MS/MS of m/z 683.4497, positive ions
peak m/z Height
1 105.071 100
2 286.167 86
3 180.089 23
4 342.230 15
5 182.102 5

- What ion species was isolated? [2M+H]+
- What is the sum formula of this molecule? C19H27N5O
- List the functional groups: amide, tertiary amine, benzene ring, piperazine
- SMILES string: N1(C(=O)c2ncn(C(C)(C)C)n2)CCN(Cc2ccccc2C)CC1
- Instrument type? Bruker timsTOF Pro 2
- Energy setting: 60 eV
- Collision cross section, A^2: 284.0
